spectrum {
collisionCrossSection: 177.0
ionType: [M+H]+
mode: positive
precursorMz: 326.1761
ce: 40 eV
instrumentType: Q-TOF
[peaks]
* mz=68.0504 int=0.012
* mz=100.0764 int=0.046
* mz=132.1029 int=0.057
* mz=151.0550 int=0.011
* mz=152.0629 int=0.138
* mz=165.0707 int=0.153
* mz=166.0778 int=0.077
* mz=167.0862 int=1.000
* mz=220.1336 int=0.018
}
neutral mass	325.1678
formula	C20H23NO3
smiles	COC1CN(C(=O)C(c2ccccc2)c2ccccc2)CC1OC
